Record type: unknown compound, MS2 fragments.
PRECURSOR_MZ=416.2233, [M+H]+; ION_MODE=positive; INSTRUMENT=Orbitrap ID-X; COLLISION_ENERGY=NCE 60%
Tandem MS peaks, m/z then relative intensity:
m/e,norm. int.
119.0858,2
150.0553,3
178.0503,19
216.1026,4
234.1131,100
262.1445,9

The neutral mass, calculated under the [M+H]+ assumption, is 416.2233 - 1.0073 = 415.2160 Da.
Taking C27H29NO3 from the 38 candidates at 5 ppm (+3.1 ppm error, RDBE 14).
Observed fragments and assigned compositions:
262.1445 C15H20NO3+, loss of C12H10
234.1131 C13H16NO3+, loss of C14H14
216.1026 C13H14NO2+, loss of C14H16O
178.0503 C9H8NO3+, loss of C18H22
150.0553 C8H8NO2+, loss of C19H22O
This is ITD-1 (C27H29NO3): CCOC(=O)C1=C(C)NC2=C(C(=O)CC(C)(C)C2)C1c1ccc(-c2ccccc2)cc1
